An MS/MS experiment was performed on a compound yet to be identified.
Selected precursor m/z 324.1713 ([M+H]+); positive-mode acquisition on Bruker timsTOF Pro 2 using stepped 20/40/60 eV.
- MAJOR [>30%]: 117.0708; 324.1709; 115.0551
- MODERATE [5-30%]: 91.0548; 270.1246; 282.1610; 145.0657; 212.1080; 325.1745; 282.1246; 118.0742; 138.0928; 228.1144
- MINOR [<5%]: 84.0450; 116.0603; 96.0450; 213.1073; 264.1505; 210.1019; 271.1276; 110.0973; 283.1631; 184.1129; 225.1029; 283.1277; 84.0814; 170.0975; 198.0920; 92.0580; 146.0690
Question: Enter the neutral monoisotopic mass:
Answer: 323.1634
Question: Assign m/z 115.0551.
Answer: C9H7+
Question: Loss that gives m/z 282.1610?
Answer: C2H2O
Question: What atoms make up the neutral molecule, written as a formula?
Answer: C19H21N3O2
Question: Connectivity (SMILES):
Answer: O=C1CC(c2noc(C3(c4ccccc4)CC3)n2)CN1CC1CC1
